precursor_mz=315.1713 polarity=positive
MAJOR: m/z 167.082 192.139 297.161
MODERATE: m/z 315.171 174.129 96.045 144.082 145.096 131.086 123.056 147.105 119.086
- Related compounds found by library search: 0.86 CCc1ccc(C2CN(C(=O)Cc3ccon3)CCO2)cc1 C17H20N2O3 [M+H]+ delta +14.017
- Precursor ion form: [M+H]+
- Formula: C18H22N2O3
- Annotated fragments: 297.161 C18H21N2O2+, 192.139 C12H18NO+, 174.129 C12H16N+, 167.082 C8H11N2O2+, 96.045 C5H6NO+
- Hydrogen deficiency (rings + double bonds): 9
- What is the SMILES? Cc1ccc(C2CN(C(=O)Cc3cc(C)on3)CCO2)c(C)c1
- Instrument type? Bruker timsTOF Pro 2
- Energy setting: 20/40/60 eV combined
- CCS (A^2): 177.0
